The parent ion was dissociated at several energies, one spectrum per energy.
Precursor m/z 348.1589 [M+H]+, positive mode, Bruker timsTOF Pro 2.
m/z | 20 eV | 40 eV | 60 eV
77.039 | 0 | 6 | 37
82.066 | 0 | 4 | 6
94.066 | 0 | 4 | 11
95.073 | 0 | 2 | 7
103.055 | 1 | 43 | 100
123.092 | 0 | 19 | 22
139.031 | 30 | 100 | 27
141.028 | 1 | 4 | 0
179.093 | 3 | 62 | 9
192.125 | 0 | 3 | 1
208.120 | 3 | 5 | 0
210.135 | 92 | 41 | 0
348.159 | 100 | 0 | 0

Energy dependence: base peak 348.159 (C17H23ClN5O+) at low CE -> 103.055 (C8H7+) at high CE.
From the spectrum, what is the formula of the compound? C17H22ClN5O
Give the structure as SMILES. CNC(=O)c1nc(C2CCN(C(C)c3ccccc3Cl)CC2)n[nH]1
